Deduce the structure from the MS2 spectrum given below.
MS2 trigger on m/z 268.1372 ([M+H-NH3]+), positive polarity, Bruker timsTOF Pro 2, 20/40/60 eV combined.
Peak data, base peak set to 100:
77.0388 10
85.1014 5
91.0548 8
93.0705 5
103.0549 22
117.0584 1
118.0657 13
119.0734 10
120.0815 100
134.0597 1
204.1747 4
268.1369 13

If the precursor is [M+H-NH3]+, then M = 268.1372 + 16.0193 = 284.1565 Da.
18 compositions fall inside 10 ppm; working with C14H24N2O2S (+2.2 ppm; RDBE 4).
Given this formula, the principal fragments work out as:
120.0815 C8H10N+, loss of C6H12O2S
119.0734 C8H9N+, loss of C6H13O2S
118.0657 C8H8N+, loss of C6H14O2S
103.0549 C8H7+, loss of C6H15NO2S
93.0705 C7H9+, loss of C7H13NO2S
91.0548 C7H7+, loss of C7H15NO2S; benzyl/tropylium
85.1014 C6H13+, loss of C8H9NO2S
77.0388 C6H5+, loss of C8H17NO2S; phenyl
Solution: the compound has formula C14H24N2O2S and SMILES CC(C)(C)CCS(=O)(=O)NCC(N)c1ccccc1.
